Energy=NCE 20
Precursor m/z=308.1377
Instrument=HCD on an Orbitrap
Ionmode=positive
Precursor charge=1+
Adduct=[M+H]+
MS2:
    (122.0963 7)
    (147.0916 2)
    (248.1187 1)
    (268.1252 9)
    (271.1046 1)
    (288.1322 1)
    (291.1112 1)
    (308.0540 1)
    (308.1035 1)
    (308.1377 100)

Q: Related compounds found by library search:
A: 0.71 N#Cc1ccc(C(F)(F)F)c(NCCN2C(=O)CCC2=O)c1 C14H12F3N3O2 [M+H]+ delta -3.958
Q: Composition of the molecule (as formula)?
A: C16H16F3N3
Q: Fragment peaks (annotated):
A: 268.1252 C16H15FN3+; 122.0963 C8H12N+
Q: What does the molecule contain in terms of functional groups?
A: aniline nitrogen; guanidine; benzene ring; trifluoromethyl
Q: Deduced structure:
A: Cc1cc(C)cc(NC(N)=Nc2ccccc2C(F)(F)F)c1
Q: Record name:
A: 1A-116
